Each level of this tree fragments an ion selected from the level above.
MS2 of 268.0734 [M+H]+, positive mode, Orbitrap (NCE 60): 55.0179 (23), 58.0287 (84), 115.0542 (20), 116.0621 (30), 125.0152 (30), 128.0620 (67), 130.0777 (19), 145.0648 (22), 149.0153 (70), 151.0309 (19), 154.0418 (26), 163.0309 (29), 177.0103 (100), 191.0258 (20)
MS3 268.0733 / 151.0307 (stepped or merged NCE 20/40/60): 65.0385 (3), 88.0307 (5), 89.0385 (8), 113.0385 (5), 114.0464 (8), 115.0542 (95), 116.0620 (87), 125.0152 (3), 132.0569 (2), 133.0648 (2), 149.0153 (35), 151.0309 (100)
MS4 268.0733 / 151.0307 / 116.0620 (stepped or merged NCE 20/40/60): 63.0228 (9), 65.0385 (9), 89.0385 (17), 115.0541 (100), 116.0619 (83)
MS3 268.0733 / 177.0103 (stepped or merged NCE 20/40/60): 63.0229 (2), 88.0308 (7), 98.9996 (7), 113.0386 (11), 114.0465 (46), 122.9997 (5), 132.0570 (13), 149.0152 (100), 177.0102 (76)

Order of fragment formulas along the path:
C13H15ClNO3+, minus C4H7NO3 gives C9H8Cl+, minus Cl gives C9H8+
C13H15ClNO3+, minus C3H9NO2 gives C10H6ClO+
Which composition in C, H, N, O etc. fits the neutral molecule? C13H14ClNO3
Give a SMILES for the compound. c1(Cl)cccc(C2C(C(=O)O)CCC(=O)N2C)c1
